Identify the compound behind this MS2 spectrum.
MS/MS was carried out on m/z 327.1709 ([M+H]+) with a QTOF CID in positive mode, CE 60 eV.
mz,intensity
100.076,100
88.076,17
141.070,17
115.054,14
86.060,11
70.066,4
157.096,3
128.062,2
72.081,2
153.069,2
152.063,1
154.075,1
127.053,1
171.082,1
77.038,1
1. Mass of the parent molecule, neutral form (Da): 326.1630
2. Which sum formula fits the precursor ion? C19H23N2O3+
3. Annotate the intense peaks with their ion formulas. 141.070 C11H9+, 115.054 C9H7+, 100.076 C5H10NO+, 88.076 C4H10NO+, 86.060 C4H8NO+, 70.066 C4H8N+
4. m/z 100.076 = C5H10NO+
5. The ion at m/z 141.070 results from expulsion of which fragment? C8H14N2O3
6. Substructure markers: 100.076 = methylene-morpholinium
7. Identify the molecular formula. C19H22N2O3
8. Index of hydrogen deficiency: 10
9. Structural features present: amide, tertiary amine, benzene ring, morpholine, furan
10. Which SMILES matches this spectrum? C1COCCN1C(=O)CN1CCc2cc(-c3ccccc3)oc2C1
